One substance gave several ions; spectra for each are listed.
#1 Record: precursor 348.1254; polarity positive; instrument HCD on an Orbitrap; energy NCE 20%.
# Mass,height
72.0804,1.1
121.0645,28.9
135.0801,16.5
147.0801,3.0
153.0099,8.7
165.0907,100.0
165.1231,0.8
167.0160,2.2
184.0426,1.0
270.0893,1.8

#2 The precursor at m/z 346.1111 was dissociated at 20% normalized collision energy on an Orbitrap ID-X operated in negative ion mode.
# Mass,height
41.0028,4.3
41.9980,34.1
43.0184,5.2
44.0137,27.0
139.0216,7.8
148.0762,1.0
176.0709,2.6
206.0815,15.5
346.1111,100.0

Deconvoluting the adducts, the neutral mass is 347.1181 from 348.1254 as [M+H]+, 347.1184 from 346.1111 as [M-H]-.
What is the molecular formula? C18H21NO4S. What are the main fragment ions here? from the [M-H]- precursor, 206.0815 C11H12NO3-, 139.0216 C7H7OS-, 44.0137 CH2NO-, 43.0184 C2H3O-, 41.9980 CNO-. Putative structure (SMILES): c1c(C(=O)NC(CCO)c2ccc(OC)cc2)sc2c1COCC2.
